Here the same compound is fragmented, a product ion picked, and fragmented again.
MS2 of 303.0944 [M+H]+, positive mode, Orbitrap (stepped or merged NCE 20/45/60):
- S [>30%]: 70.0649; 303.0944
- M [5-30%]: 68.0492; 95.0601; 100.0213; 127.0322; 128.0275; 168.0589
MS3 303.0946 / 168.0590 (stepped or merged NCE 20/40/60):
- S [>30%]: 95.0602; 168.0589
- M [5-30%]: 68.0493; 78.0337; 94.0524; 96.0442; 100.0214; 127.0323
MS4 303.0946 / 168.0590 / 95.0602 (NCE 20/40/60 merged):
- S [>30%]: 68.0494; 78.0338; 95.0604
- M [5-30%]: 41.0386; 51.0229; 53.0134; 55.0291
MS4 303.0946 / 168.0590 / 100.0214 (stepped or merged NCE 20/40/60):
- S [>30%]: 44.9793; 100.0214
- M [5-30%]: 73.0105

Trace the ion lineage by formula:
C11H19N4O2S2+, minus C4H9NO2S gives C7H10N3S+, minus C2H3NS gives C5H7N2+
C11H19N4O2S2+, minus C4H9NO2S gives C7H10N3S+, minus C3H4N2 gives C4H6NS+
formula	C11H18N4O2S2
smiles	C1CN(c2nc(C)ns2)CC1N(C)S(=O)(=O)C1CC1
